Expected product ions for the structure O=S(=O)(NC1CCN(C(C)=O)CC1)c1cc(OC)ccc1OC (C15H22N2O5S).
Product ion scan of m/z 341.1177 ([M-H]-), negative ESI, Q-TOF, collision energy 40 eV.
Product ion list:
mz,intensity,formula
92.0274,8,C6H4O-
108.0207,9,
122.0397,4,
123.0081,59,
138.0321,20,
171.9849,57,
299.1068,100,C13H19N2O4S-
341.1159,13,C15H21N2O5S-
